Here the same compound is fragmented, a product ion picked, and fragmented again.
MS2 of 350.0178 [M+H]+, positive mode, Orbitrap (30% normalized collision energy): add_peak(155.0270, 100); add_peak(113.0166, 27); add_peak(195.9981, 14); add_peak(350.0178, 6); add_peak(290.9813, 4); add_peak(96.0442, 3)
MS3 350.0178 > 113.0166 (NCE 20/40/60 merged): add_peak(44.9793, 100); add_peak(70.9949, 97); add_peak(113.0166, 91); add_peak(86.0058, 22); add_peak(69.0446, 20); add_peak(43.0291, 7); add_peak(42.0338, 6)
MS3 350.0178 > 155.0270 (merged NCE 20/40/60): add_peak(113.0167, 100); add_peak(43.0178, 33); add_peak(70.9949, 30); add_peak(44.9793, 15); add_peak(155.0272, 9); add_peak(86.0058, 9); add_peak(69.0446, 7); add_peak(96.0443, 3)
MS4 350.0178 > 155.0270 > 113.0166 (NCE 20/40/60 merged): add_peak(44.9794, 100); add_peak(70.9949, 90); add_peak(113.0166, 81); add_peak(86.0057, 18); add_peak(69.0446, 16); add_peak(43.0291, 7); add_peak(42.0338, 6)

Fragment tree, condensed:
C15H13ClN3OS2+ -(C11H8ClNOS)-> C4H5N2S+
C15H13ClN3OS2+ -(C9H6ClNS)-> C6H7N2OS+ -(C2H2O)-> C4H5N2S+
FORMULA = C15H12ClN3OS2
SMILES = CC(=O)Nc1nc(CSc2ccnc3cc(Cl)ccc23)cs1
NAME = N-(4-{[(7-chloroquinolin-4-yl)sulfanyl]methyl}-1,3-thiazol-2-yl)acetamide
